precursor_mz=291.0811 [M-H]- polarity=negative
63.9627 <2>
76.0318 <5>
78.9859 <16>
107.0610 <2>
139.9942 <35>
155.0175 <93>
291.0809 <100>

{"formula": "C14H16N2O3S", "fragments": "155.0175 C7H7O2S-; 139.9942 C6H4O2S-; 78.9859 CH3O2S-", "groups": "amide, sulfone, benzene ring", "smiles": "Cn1cccc1CNC(=O)c1ccc(S(C)(=O)=O)cc1", "instrument": "Bruker timsTOF Pro 2", "collision_energy": "stepped 20/40/60 eV", "ccs": "172.4"}
